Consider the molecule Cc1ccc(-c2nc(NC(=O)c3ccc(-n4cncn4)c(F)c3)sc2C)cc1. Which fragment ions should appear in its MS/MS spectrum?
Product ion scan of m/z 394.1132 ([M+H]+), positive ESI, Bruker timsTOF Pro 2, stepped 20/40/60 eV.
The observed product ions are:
S (30-100%)	394.1146 [C20H17FN5OS+]	190.0419 [C9H5FN3O+]	163.0311
M (5-30%)	376.1031 [C20H15FN5S+]	136.0197 [C7H3FNO+]	108.0246 [C6H3FN+]
W (0-5%)	135.0357	130.0779
CCS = 199.4
